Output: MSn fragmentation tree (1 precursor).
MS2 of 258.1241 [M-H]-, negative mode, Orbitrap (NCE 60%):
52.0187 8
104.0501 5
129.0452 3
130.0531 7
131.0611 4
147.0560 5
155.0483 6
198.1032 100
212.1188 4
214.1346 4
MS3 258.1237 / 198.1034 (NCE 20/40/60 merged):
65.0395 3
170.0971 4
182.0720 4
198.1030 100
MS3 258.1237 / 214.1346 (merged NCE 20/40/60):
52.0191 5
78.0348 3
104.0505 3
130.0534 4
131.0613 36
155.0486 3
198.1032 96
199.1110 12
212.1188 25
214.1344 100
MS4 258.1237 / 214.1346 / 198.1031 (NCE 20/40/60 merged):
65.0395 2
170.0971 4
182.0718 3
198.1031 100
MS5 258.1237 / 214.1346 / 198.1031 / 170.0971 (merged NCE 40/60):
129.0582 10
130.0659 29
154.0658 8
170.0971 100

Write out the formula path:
C14H16N3O2-, minus C2H4O2 gives C12H12N3-
C14H16N3O2-, minus CO2 gives C13H16N3-, minus CH4 gives C12H12N3-, minus N2 gives C12H12N-
Q: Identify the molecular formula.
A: C14H17N3O2
Q: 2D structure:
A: CC(C)(C)c1cc(C(=O)O)nn1Cc1cccnc1
